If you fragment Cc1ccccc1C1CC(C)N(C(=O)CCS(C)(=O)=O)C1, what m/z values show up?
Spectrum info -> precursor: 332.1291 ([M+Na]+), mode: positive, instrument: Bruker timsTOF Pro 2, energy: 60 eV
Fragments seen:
mz,intensity,formula
91.054,100,C7H7+
104.049,22,C7H6N+
116.062,18,C9H8+
115.055,17,C9H7+
129.071,13,
77.038,12,C6H5+
128.064,10,
102.045,8,
103.043,7,
206.061,6,
